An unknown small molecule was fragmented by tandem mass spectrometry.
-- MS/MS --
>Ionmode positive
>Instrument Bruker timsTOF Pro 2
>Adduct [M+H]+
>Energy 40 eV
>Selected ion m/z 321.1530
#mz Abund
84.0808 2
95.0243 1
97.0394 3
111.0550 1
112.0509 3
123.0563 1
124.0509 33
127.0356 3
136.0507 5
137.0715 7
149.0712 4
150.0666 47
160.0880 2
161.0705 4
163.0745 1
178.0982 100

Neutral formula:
C16H18F2N4O
Which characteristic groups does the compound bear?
secondary amine, aniline nitrogen, benzene ring, piperidine, aryl fluoride
Identity:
3-(3-{[(2,5-difluorophenyl)methyl]amino}piperidin-1-yl)-1,2-dihydropyrazin-2-one
Structure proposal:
O=c1[nH]ccnc1N1CCCC(NCc2cc(F)ccc2F)C1
